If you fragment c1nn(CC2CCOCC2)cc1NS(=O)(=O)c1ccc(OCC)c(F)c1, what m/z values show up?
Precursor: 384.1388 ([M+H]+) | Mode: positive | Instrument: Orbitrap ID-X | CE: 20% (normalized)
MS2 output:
**over 30%** 384.1382,99.0802
**5 to 30%** 180.1130,97.0646
**up to 5%** 286.0657,81.0697,69.0697
